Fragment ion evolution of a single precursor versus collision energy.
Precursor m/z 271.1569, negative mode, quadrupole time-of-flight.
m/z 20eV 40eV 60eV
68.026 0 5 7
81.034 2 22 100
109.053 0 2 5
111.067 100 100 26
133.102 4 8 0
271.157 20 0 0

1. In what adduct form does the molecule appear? [M-H]-
2. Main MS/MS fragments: 111.067 C4H7N4-
3. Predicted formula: C15H20N4O
4. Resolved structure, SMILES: CN(Cc1nnc[nH]1)C(=O)Cc1c(C)cc(C)cc1C
